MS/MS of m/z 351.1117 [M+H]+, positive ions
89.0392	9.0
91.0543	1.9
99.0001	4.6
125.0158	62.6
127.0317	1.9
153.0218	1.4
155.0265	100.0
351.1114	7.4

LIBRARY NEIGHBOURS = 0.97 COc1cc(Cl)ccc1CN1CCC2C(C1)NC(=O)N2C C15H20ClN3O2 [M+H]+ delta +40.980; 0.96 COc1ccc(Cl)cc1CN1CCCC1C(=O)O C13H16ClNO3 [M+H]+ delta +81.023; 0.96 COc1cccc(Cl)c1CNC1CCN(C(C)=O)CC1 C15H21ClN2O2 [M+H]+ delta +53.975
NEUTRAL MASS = 350.1033
FORMULA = C17H19ClN2O4
PRECURSOR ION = C17H20ClN2O4+
FRAGMENTS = 155.0265 C8H8ClO+; 125.0158 C7H6Cl+; 99.0001 C5H4Cl+; 89.0392 C7H5+
DIAGNOSTIC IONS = 125.0158 = chlorobenzyl
GROUPS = carboxylic acid, methoxy, benzene ring, pyrazole, aryl chloride
SMILES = COc1cc(Cl)ccc1Cn1cc(C2OCCCC2C(=O)O)cn1
NAME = (2R,3R)-2-{1-[(4-chloro-2-methoxyphenyl)methyl]-1H-pyrazol-4-yl}oxane-3-carboxylic acid
INSTRUMENT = Bruker timsTOF Pro 2
COLLISION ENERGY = stepped 20/40/60 eV
